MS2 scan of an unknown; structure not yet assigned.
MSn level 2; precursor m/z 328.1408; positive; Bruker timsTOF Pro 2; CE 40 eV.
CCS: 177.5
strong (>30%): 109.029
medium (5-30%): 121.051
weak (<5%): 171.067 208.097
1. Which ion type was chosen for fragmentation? [M+H]+
2. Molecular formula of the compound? C16H17N5O3
3. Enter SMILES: C(=O)(c1occc1C)N1CC(OC)CC1c1nnc2cnccn12
